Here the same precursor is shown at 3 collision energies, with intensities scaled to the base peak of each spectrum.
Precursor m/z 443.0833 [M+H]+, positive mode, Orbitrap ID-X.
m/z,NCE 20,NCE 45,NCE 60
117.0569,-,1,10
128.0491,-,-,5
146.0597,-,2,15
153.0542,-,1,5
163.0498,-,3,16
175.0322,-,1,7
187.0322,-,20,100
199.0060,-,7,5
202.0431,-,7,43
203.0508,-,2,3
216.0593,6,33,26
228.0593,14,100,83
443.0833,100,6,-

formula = C20H18N4O4S2
smiles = Cc1nn2c(CNS(=O)(=O)c3ccc4c(c3)OCCO4)c(-c3ccccc3)nc2s1
name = N-({2-METHYL-6-PHENYLIMIDAZO[2,1-B][1,3,4]THIADIAZOL-5-YL}METHYL)-2,3-DIHYDRO-1,4-BENZODIOXINE-6-SULFONAMIDE
